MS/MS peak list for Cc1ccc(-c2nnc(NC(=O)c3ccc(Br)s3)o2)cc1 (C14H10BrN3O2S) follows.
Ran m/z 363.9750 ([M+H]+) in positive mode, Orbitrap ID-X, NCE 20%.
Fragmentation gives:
Mass  Rel. Int. [%]  Annotation
95.0489  8
188.9007  100  C5H2BrOS+
320.9706  22
